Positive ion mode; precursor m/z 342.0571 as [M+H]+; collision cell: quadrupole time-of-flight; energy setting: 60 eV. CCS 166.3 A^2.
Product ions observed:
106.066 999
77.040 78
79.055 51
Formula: C15H16ClNO4S
Smiles: COc1ccc(Cl)cc1S(=O)(=O)N(CCO)c1ccccc1
